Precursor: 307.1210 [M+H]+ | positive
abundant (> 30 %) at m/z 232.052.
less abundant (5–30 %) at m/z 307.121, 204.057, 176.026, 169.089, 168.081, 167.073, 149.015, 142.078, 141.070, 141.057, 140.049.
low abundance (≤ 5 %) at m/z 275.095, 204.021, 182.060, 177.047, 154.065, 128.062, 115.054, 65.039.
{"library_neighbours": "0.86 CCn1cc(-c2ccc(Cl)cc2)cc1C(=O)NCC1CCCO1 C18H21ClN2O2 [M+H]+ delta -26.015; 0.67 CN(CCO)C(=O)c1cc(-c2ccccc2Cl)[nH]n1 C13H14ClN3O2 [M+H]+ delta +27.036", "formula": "C16H19ClN2O2", "name": "4-(4-chlorophenyl)-1-ethyl-N-(2-methoxyethyl)-1H-pyrrole-2-carboxamide", "smiles": "CCn1cc(-c2ccc(Cl)cc2)cc1C(=O)NCCOC", "instrument": "Orbitrap ID-X, MSn scans merged into one pseudo-MS2", "collision_energy": "NCE 15/20/40/60 merged"}
